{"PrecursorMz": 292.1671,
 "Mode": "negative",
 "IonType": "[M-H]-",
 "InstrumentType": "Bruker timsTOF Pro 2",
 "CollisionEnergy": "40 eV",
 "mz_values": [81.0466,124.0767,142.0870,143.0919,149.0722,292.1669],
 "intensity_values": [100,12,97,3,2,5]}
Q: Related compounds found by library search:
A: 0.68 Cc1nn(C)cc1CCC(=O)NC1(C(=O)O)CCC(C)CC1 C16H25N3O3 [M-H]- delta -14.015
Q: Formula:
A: C15H23N3O3
Q: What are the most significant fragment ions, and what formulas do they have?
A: 142.0870 C7H12NO2-, 124.0767 C7H10NO-, 81.0466 C4H5N2-
Q: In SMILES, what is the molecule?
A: Cc1nccn1CCCC(=O)NC1CCC(C(=O)O)CC1
